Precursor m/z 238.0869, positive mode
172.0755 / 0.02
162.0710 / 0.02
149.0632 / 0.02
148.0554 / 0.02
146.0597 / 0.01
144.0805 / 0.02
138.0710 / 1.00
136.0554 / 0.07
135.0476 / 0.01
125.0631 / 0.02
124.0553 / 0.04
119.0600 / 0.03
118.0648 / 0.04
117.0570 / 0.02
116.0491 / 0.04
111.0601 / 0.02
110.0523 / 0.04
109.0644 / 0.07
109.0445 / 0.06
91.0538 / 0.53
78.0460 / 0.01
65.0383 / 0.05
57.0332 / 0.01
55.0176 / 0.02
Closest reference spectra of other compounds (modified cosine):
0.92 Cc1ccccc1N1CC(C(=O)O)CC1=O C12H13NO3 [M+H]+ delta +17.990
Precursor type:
[M+H]+
Which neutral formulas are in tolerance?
C8H11N7S (-0.2 ppm), C10H14F3NS (-1.2 ppm), C12H12FNO3 (-2.1 ppm), C6H13FN5O2P (+2.3 ppm), C15H11NO2 (+2.7 ppm); 8 CHNOPSFCl formulas within 5 ppm
What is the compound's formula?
C12H12FNO3
Annotate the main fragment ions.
138.0710 C8H9FN+; 136.0554 C8H7FN+; 91.0538 C7H7+
Tentative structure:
Cc1ccc(N2CC(C(=O)O)CC2=O)c(F)c1
Annotated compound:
1-(2-fluoro-4-methylphenyl)-5-oxopyrrolidine-3-carboxylic acid
Which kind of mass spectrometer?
Orbitrap ID-X
Energy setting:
60% (normalized)
